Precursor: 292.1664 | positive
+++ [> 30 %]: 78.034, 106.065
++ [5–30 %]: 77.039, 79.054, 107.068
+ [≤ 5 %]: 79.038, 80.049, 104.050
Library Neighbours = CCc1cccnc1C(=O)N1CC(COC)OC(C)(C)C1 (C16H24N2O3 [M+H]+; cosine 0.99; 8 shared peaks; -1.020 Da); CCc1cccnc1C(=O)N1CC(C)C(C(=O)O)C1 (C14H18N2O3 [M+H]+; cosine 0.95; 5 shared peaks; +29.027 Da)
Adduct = [M+H]+
Candidate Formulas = C15H21N3O3 (+2.9 ppm), C14H26ClNO3 (-3.4 ppm), C12H25N3O3S (-8.7 ppm); 15 CHNOPSFCl formulas within 10 ppm
Formula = C15H21N3O3
Fragments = 106.065 C7H8N+, 78.034 C5H4N+, 77.039 C6H5+
Groups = amide; methoxy; pyridine; pyrrolidine
Smiles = CCc1cccnc1C(=O)N1CCCC1(COC)C(N)=O
Instrument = Bruker timsTOF Pro 2
Collision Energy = 60 eV
Ccs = 162.7
